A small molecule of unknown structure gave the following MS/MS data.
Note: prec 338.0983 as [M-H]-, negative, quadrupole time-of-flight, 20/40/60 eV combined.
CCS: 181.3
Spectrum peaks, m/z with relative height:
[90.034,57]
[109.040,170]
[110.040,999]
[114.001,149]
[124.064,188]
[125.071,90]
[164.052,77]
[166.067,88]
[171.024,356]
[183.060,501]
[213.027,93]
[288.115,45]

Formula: C15H18FN3O3S
Name: N-(3-fluorophenyl)-2-{[3-(propan-2-yl)-1,2,4-oxadiazol-5-yl]methanesulfinyl}propanamide
Smiles: C(=O)(Nc1cccc(F)c1)C(C)S(=O)Cc1nc(C(C)C)no1
